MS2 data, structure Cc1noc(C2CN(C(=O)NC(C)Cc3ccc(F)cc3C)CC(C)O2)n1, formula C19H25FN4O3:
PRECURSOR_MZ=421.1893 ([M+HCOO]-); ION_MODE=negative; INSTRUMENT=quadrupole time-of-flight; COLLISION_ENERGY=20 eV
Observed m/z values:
{125.035 0.84 (C5H5N2O2-) | 138.067 0.17 (C6H8N3O-) | 182.093 0.50 (C8H12N3O2-) | 249.142 0.14 (C14H18FN2O-) | 375.185 1.00 (C19H24FN4O3-)}
Collision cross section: 204.1
